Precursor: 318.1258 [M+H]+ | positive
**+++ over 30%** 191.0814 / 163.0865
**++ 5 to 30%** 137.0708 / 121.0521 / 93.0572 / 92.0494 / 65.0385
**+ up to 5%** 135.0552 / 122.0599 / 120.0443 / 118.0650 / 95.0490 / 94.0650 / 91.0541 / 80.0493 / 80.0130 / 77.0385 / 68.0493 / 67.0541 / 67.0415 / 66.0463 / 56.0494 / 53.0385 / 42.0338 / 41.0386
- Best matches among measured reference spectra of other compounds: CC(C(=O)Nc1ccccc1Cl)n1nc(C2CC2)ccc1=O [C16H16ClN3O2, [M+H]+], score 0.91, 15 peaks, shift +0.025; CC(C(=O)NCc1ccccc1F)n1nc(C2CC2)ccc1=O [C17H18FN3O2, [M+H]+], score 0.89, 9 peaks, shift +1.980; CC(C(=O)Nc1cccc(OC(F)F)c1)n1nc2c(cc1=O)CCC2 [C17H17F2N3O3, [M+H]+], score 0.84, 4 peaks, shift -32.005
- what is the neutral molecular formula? C16H19N3O2S
- Which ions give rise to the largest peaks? 191.0814 C10H11N2O2+, 163.0865 C9H11N2O+, 137.0708 C7H9N2O+, 121.0521 C7H7NO+, 120.0443 C7H6NO+
- Precursor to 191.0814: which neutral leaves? C6H9NS
- Proposed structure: C1CC1c1ccc(=O)n(C(C)C(=O)NCCc2cccs2)n1
- Instrument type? Orbitrap ID-X, MSn scans merged into one pseudo-MS2
- CE: stepped or merged NCE 15/20/40/60
